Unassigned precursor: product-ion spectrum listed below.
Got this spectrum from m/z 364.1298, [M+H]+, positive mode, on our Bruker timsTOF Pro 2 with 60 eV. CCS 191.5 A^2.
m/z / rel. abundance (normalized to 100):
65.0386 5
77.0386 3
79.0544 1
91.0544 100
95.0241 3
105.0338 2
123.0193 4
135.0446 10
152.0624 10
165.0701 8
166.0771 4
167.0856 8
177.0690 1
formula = C20H17N3O4
smiles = O=C(NCc1ccc2c(c1)OCO2)c1ccc(=O)n(Cc2ccccc2)n1
